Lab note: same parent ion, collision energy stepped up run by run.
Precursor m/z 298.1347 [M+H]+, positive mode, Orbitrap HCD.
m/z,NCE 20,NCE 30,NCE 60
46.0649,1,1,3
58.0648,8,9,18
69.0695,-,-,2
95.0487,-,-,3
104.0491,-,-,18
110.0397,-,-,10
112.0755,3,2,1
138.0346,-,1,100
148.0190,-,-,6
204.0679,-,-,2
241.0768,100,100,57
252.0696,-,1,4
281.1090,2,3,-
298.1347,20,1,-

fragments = 241.0768 C14H10FN2O+; 58.0648 C3H8N+
formula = C17H16FN3O
smiles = CCC(N)c1nc2cccc(F)c2c(=O)n1-c1ccccc1
